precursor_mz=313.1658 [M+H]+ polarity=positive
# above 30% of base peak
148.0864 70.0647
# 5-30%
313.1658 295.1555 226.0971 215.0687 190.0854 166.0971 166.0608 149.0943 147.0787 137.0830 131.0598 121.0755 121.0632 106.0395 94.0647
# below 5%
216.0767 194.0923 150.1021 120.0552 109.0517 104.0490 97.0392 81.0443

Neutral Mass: 312.1586
Formula: C17H20N4O2
Precursor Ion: C17H21N4O2+
Smiles: CCOc1ccc(NC(=O)c2cncc(N3CCCC3)n2)cc1
Instrument: Orbitrap ID-X
Collision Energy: NCE 45
